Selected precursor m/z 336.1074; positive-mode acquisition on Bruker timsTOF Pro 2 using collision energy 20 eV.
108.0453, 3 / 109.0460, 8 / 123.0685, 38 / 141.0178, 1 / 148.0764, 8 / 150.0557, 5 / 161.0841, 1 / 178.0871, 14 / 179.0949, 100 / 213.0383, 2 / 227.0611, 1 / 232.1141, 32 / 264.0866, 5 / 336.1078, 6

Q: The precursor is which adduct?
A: [M+H]+
Q: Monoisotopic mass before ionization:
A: 335.0991
Q: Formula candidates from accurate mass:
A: C17H18FNO3S (+2.9 ppm), C20H17NO2S (+6.3 ppm), C10H15F2N7O2S (+7.5 ppm); 70 CHNOPSFCl formulas within 10 ppm
Q: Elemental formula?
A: C17H18FNO3S
Q: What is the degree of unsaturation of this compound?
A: 9
Q: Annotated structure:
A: COc1ccccc1NC(=O)C(C)S(=O)Cc1cccc(F)c1
